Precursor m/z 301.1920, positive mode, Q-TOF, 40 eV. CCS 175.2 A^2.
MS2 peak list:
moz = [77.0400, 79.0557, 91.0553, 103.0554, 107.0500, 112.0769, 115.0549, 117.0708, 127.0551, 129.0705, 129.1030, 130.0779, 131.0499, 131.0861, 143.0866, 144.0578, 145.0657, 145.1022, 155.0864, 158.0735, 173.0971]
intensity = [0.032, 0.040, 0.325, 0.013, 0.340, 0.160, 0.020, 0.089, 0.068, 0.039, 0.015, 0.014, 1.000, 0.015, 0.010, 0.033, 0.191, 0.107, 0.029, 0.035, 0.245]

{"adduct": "[M+H]+", "formula": "C18H24N2O2", "smiles": "O=C(NCCNC1CC2(CCC2)Oc2ccccc21)C1CC1"}
